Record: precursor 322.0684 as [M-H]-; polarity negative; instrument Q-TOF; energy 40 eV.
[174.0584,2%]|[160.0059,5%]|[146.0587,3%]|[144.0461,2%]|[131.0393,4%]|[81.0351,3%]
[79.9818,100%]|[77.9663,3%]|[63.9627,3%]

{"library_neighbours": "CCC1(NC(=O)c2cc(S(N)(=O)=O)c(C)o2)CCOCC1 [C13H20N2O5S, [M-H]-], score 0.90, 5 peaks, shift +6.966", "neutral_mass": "323.0751", "formula": "C11H15F2N3O4S", "rdbe": "5", "smiles": "Cc1oc(C(=O)NC2CNCCC2(F)F)cc1S(N)(=O)=O"}
